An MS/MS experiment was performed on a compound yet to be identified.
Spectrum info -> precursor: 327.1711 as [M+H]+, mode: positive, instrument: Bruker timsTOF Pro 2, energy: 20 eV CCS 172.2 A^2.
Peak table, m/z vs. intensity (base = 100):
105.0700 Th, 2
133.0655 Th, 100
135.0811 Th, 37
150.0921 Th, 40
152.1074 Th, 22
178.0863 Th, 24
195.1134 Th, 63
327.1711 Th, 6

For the [M+H]+ case the neutral comes to 327.1711 - 1.0073 = 326.1638 Da.
At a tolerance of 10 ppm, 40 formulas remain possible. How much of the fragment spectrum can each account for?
C12H22N8OS +0.3 ppm, 100%
C16H23FN2O4 -1.1 ppm, 100%
C19H22N2O3 +2.4 ppm, 100%
C14H23ClN6O +5.0 ppm, 100%
C13H23N6O2P +5.6 ppm, 100%
Result: C19H22N2O3 (+2.4 ppm, RDBE 10). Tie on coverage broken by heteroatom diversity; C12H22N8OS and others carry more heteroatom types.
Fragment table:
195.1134 C10H15N2O2+, loss of C9H8O
178.0863 C10H12NO2+, loss of C9H11NO
152.1074 C9H14NO+, loss of C10H9NO2
150.0921 C9H12NO+, loss of C10H11NO2
135.0811 C9H11O+, loss of C10H12N2O2
133.0655 C9H9O+, loss of C10H14N2O2
Answer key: 3-[(1S,2R)-2-hydroxy-2,3-dihydro-1H-inden-1-yl]-1-[2-(2-methoxyphenyl)ethyl]urea (C19H22N2O3); SMILES COc1ccccc1CCNC(=O)NC1c2ccccc2CC1O
A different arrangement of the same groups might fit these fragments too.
